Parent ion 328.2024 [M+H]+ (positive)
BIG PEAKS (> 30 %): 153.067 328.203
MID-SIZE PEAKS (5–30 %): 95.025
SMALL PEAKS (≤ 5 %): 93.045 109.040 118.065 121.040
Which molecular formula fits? C19H25N3O2
Fragment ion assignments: 153.067 C7H9N2O2+, 95.025 C4H3N2O+
Structure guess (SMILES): COCCn1ccc(C(=O)N2CC(C(C)(C)C)c3ccccc32)n1
Instrument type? Bruker timsTOF Pro 2
Energy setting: stepped 20/40/60 eV
CCS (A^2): 179.6
